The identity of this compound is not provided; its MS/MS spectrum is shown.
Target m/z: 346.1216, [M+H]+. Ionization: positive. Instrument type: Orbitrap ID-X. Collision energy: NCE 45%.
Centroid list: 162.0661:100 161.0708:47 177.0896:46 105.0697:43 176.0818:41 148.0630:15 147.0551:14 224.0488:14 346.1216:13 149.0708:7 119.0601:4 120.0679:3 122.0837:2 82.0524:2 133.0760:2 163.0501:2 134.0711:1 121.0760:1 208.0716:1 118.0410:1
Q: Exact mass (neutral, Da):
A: 345.1147
Q: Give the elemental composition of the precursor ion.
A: C17H20N3O3S+
Q: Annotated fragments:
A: 224.0488 C9H10N3O2S+, 177.0896 C9H11N3O+, 176.0818 C9H10N3O+, 162.0661 C8H8N3O+, 161.0708 C9H9N2O+, 148.0630 C8H8N2O+, 147.0551 C8H7N2O+, 105.0697 C8H9+
Q: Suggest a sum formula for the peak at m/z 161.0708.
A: C9H9N2O+
Q: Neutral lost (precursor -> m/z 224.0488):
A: C8H10O
Q: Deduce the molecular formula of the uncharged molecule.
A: C17H19N3O3S
Q: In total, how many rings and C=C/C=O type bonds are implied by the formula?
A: 10
Q: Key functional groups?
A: sulfonamide, benzene ring, furan, pyrazole
Q: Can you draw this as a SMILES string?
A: Cc1cccc(CS(=O)(=O)NCc2ccc(-c3ccnn3C)o2)c1
